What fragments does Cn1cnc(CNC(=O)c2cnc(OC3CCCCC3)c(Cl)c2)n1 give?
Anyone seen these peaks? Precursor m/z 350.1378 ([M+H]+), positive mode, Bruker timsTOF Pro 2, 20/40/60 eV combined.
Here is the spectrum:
72.9848:8 96.0564:13 99.9955:3 113.0828:12 127.9905:20 155.9855:100 238.0640:5 250.0495:4 268.0604:58 350.1386:11
Collision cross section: 194.5
